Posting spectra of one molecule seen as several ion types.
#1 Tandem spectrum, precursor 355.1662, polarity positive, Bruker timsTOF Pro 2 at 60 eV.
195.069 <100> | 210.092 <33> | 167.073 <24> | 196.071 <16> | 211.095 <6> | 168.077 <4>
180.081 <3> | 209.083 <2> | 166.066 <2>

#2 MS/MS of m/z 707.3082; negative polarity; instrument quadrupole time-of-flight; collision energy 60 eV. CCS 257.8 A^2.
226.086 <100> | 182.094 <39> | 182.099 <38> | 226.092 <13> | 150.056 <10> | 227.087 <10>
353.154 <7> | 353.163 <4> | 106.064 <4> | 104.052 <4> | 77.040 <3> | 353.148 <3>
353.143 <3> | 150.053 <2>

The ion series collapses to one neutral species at 354.1589 from 355.1662 as [M+H]+, 354.1577 from 707.3082 as [2M-H]-.
{"formula": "C20H22N2O4", "fragments": "from the [M+H]+ precursor, 210.092 C14H12NO+; 195.069 C13H9NO+; 180.081 C13H10N+; 167.073 C12H9N+", "smiles": "CN(c1ccccc1)c1ccccc1C(=O)N1CCOC(CC(=O)O)C1"}
